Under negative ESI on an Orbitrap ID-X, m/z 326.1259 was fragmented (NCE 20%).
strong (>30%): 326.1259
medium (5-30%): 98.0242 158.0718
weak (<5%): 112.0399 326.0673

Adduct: [M-H]-
Formula: C16H17N5O3
Smiles: Cn1nc(-c2cccnc2)cc1CNC(=O)CN1C(=O)CCC1=O
